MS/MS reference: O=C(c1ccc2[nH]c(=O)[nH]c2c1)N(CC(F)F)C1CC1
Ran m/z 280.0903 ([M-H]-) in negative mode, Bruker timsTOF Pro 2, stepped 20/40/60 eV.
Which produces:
{"132.0329","32" C7H4N2O-|"157.0374","12"|"158.0365","29" C8H4N3O-|"171.0468","5"|"173.0724","3"|"199.0393","7"|"212.0470","5" C11H6N3O2-|"212.0829","4" C12H10N3O-|"232.0530","3" C11H7FN3O2-|"240.0782","29" C13H10N3O2-|"260.0850","10" C13H11FN3O2-|"280.0911","100" C13H12F2N3O2-}
CCS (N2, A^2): 163.6
